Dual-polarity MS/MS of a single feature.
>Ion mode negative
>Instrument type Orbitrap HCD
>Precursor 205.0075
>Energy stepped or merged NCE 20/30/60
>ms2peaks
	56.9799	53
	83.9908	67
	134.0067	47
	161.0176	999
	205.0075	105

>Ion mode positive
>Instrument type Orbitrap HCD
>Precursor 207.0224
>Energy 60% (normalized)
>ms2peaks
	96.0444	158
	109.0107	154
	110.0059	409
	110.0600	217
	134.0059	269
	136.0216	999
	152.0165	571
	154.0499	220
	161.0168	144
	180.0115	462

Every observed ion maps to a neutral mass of 206.0148 from 205.0075 as [M-H]-, 206.0151 from 207.0224 as [M+H]+.
- State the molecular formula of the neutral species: C9H6N2O2S
- Major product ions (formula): from the [M-H]- precursor, 161.0176 C8H5N2S-; 83.9908 C3H2NS-
- SMILES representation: O=C(O)c1ccc(-c2cscn2)nc1
